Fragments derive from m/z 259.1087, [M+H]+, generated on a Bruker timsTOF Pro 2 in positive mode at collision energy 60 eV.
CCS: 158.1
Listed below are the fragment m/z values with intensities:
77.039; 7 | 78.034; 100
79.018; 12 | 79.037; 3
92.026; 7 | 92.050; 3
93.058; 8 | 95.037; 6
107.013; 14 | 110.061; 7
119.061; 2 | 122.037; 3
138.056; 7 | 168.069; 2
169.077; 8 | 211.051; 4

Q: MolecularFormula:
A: C14H14N2O3
Q: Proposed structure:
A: COc1ccc(OC)c(NC(=O)c2ccccn2)c1
